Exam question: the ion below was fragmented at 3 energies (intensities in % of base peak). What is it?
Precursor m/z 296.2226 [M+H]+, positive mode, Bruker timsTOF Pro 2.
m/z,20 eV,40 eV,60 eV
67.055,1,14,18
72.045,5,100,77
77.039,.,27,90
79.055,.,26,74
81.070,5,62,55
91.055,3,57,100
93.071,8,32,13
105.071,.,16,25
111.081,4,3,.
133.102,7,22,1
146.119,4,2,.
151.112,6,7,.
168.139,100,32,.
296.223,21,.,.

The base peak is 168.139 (C10H18NO+) when the collision energy is low and 91.055 (C7H7+) when it is high.
For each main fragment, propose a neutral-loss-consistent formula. 168.139 C10H18NO+, 133.102 C10H13+, 105.071 C8H9+, 93.071 C7H9+, 91.055 C7H7+, 81.070 C6H9+, 79.055 C6H7+, 77.039 C6H5+. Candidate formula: C17H29NO3. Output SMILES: O=C(NC1(CCO)CCOCC1)C1CC1C1CCCCC1.
